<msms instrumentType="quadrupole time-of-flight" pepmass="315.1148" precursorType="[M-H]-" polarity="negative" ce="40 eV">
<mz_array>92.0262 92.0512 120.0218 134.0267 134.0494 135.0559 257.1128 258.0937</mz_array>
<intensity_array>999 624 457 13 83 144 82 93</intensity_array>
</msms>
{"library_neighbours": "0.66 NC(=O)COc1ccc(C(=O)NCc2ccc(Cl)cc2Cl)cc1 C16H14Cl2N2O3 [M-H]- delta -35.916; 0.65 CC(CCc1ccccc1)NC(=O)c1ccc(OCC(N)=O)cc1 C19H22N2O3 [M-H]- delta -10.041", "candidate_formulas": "C14H22Cl2N4 (-0.2 ppm), C17H17FN2O3 (-0.8 ppm), C19H21ClO2 (-2.9 ppm), C12H17F5N2O2 (+3.3 ppm), C14H27Cl2FS (+8.3 ppm); 53 CHNOPSFCl formulas within 10 ppm", "formula": "C17H17FN2O3", "rdbe": "10", "smiles": "Cc1ccc(CNC(=O)c2ccc(OCC(N)=O)cc2)cc1F"}
